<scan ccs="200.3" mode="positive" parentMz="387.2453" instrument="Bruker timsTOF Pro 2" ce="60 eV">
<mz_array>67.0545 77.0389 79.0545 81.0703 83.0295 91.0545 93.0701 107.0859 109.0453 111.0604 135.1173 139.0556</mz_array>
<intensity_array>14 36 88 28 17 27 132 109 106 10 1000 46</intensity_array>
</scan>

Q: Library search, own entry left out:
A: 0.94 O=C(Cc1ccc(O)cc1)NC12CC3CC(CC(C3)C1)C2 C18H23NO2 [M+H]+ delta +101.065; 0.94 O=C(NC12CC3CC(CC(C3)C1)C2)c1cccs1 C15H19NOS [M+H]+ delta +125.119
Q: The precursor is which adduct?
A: [M+H]+
Q: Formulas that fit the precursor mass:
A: C23H31FN2O2 (+2.8 ppm), C18H37F2O4P (-4.5 ppm), C18H32ClFN6 (+5.0 ppm), C16H36FN2O5P (+8.9 ppm), C13H35ClN8OS (+9.6 ppm); 47 CHNOPSFCl formulas within 10 ppm
Q: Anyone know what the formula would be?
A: C23H31FN2O2
Q: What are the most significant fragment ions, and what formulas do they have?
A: 135.1173 C10H15+, 109.0453 C7H6F+, 107.0859 C8H11+, 93.0701 C7H9+, 79.0545 C6H7+
Q: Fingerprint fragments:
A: 109.0453 = fluorobenzyl; 91.0545 = benzyl/tropylium; 77.0389 = phenyl
Q: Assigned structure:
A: C1C2CC3CC(C2)CC1(C(=O)N1CCN(Cc2cc(F)ccc2OC)CC1)C3
